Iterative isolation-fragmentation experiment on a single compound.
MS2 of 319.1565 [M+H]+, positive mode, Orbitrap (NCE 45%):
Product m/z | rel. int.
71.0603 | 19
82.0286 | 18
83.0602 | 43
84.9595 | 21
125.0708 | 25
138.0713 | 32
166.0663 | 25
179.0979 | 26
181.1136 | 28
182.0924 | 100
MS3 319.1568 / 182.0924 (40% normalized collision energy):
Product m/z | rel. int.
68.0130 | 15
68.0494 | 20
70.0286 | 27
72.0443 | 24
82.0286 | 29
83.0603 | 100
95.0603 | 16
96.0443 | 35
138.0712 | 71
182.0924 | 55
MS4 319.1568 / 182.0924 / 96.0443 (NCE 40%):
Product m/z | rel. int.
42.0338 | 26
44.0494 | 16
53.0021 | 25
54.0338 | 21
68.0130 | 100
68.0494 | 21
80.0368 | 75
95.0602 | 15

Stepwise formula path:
C16H20FN4O2+, minus C8H8FN gives C8H12N3O2+
Q: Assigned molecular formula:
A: C16H19FN4O2
Q: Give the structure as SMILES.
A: Cn1c(N2CCN(c3ccccc3F)CC2)cc(=O)n(C)c1=O
Q: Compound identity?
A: 6-[4-(2-fluorophenyl)piperazin-1-yl]-1,3-dimethyl-1,2,3,4-tetrahydropyrimidine-2,4-dione
